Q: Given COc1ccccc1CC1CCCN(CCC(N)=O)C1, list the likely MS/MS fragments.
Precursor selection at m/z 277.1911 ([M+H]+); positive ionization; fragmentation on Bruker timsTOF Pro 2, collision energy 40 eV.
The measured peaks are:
intense [>30%] | 91.055 [C7H7+] / 121.066 [C8H9O+] / 218.155 [C14H20NO+]
moderate [5-30%] | 93.071 [C7H9+] / 96.082 [C6H10N+] / 161.096 [C11H13O+]
faint [<5%] | 84.082 [C5H10N+] / 97.089 [C6H11N+] / 135.081 [C9H11O+] / 147.081 [C10H11O+] / 174.091 [C11H12NO+]
